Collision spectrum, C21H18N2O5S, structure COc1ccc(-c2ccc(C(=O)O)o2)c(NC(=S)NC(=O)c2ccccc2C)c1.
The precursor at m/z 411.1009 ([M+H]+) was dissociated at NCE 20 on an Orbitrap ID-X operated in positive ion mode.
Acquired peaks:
strong (>30%): 119.0488 [C8H7O+]
medium (5-30%): 136.0753 [C8H10NO+] 234.0758 [C12H12NO4+]
weak (<5%): 216.0652 [C12H10NO3+] 258.0216 [C13H8NO3S+] 275.0482 [C13H11N2O3S+] 276.0324 [C13H10NO4S+]
